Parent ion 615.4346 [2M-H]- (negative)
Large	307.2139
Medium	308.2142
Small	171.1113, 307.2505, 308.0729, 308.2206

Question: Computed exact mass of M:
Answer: 308.2212
Question: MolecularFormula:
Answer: C16H28N4O2
Question: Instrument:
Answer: Bruker timsTOF Pro 2
Question: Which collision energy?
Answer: 60 eV
Question: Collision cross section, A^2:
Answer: 254.7
